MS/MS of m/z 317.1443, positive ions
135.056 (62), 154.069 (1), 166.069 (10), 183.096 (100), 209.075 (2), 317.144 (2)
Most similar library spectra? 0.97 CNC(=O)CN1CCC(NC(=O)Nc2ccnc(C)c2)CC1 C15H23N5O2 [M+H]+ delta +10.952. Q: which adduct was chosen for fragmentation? [M+H]+. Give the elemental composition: C16H20N4OS. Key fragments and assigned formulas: 183.096 C9H15N2S+, 166.069 C9H12NS+, 135.056 C7H7N2O+. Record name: 3-[(2-methyl-4,5,6,7-tetrahydro-1,3-benzothiazol-4-yl)methyl]-1-(4-methylpyridin-3-yl)urea. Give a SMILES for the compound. Cc1nc2c(s1)CCCC2CNC(=O)Nc1cnccc1C. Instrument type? Bruker timsTOF Pro 2. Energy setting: 20 eV. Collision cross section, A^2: 246.2.
